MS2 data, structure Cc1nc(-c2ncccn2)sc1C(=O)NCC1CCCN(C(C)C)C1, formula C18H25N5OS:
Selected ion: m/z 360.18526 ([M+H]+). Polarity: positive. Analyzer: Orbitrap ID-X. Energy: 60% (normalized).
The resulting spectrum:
+++, > 30 %	204.02272 [C9H6N3OS+], 176.02782 [C8H6N3S+]
++, 5–30 %	70.99490, 178.04341 [C8H8N3S+]
+, ≤ 5 %	98.09634 [C6H12N+], 86.09631 [C5H12N+], 136.00897 [C6H4N2S+], 44.04948 [C2H6N+], 96.08063 [C6H10N+], 44.97939, 138.12770 [C9H16N+]
